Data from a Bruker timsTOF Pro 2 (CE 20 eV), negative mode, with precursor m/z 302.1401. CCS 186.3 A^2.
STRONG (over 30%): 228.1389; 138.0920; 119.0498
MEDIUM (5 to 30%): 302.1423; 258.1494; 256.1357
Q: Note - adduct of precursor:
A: [M-H]-
Q: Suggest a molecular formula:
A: C17H21NO4
Q: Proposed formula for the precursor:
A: C17H20NO4-
Q: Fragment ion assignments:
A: 258.1494 C16H20NO2-, 256.1357 C16H18NO2-, 228.1389 C15H18NO-, 138.0920 C8H12NO-, 119.0498 C8H7O-
Q: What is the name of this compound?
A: 5-[({bicyclo[4.1.0]heptan-7-yl}formamido)methyl]-2-methoxybenzoic acid
Q: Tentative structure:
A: COc1ccc(CNC(=O)C2C3CCCCC32)cc1C(=O)O
